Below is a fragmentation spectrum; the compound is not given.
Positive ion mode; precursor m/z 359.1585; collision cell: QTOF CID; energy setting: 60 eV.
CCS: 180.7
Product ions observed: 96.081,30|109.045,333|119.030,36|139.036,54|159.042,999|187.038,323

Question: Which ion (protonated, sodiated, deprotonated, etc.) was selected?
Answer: [M+H]+
Question: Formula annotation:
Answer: C17H21F3N2O3
Question: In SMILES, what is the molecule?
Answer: CNC(=O)CC1(O)CCCN(C(=O)c2ccc(C(F)(F)F)cc2C)C1
